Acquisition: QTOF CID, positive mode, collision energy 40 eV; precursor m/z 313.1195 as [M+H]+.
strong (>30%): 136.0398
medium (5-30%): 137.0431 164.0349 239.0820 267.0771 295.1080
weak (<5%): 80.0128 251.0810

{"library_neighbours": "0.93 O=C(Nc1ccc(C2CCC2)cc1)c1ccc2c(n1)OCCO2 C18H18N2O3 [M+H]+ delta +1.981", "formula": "C17H16N2O4", "fragments": "295.1080 C17H15N2O3+; 267.0771 C15H11N2O3+; 239.0820 C14H11N2O2+; 164.0349 C8H6NO3+; 136.0398 C7H6NO2+", "groups": "amide; benzene ring; pyridine", "smiles": "O=C(Nc1cccc2c1OCCC2)c1ccc2c(n1)OCCO2"}
